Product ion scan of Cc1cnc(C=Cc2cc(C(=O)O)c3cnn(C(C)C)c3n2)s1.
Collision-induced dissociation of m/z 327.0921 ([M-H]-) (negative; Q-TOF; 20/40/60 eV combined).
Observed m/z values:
         M/Z    rel. int.        label
    169.0644            6
    184.0884            8    C11H10N3-
    208.0871            2
    240.0481            8
    241.0670            4
    283.1025          100   C15H15N4S-
    327.0919            2 C16H15N4O2S-
